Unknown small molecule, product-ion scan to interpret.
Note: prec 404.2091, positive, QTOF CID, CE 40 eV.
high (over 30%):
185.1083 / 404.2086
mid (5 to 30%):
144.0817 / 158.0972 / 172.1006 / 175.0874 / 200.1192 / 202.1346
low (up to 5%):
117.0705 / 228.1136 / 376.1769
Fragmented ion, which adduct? [M+H]+
Which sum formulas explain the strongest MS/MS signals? 202.1346 C12H16N3+; 200.1192 C12H14N3+; 185.1083 C12H13N2+; 175.0874 C10H11N2O+; 172.1006 C11H12N2+; 144.0817 C10H10N+
m/z 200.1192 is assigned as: C12H14N3+
What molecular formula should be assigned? C23H25N5O2
RDBE: 14
Annotated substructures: amide, benzene ring, imidazole
Proposed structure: CCn1c(=O)n(CC(=O)NC(C)c2ccc(-n3ccnc3C)cc2)c2ccccc21
